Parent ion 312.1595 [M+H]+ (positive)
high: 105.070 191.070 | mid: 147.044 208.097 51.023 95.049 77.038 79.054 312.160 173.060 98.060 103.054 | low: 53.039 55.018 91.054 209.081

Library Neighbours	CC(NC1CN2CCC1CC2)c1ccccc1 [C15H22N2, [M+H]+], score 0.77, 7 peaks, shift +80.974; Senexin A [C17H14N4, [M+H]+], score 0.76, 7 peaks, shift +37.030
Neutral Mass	311.1521
Formula	C19H21NO3
Fragments	208.097 C11H14NO3+, 191.070 C11H11O3+, 147.044 C9H7O2+, 105.070 C8H9+, 51.023 C4H3+
Smiles	CC(NC(=O)CCC1COc2ccccc2O1)c1ccccc1
Instrument	Orbitrap ID-X, MSn scans merged into one pseudo-MS2
Collision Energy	stepped or merged NCE 20/30/40/60
